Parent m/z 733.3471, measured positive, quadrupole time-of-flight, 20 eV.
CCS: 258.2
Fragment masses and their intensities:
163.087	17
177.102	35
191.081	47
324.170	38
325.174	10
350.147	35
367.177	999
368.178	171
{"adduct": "[2M+H]+", "neutral_mass": "366.1692", "formula": "C20H22N4O3", "smiles": "NC(=O)NC(Cc1ccccc1)C(=O)NC1CCN(c2ccccc2)C1=O"}
